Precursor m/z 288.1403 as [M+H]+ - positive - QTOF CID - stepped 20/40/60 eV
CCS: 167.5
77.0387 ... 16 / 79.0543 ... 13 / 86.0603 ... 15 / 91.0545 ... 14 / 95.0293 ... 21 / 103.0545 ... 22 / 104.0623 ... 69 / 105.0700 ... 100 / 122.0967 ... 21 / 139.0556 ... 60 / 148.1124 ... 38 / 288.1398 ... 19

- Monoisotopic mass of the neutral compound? 287.1322
- What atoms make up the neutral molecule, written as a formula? C17H18FNO2
- Peak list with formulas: 139.0556 C8H8FO+; 105.0700 C8H9+; 104.0623 C8H8+
- Telltale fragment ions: 91.0545 = benzyl/tropylium, 77.0387 = phenyl
- What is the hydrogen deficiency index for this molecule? 9
- Which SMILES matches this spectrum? CC(Oc1ccc(F)cc1)C(=O)NCCc1ccccc1
